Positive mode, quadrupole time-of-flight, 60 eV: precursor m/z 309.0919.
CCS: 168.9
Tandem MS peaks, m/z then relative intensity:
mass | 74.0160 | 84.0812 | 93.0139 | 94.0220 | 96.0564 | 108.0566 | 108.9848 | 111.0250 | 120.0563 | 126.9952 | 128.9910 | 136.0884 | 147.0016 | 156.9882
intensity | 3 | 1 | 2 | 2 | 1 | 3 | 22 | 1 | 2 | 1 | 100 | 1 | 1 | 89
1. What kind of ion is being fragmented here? [M+H]+
2. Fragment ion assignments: 128.9910 C6H3ClF+
3. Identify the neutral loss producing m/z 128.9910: C8H12N4O
4. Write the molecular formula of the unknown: C14H14ClFN4O
5. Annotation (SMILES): [nH]1cnc(C2CCCCN2C(=O)c2cc(Cl)ccc2F)n1
